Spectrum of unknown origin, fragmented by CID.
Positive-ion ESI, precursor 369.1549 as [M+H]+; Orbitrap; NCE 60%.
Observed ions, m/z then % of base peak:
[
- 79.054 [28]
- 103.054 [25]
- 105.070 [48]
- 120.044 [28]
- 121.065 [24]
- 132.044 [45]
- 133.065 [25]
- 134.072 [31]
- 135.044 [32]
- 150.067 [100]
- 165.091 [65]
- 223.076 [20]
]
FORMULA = C19H20N4O4
GROUPS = amide, methoxy, benzene ring
SMILES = COc1ccc(CCNC(=O)Cn2nnc3ccccc3c2=O)cc1OC
